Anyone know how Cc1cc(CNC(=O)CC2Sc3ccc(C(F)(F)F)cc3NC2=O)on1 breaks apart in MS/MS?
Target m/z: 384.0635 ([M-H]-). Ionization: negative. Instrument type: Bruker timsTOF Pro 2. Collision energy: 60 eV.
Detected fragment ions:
131.9910 = 7 / 144.9925 = 33 / 151.9976 = 7 / 172.0035 = 100 / 181.9876 = 4 / 192.0097 = 70 / 201.9937 = 11 / 217.9886 = 7
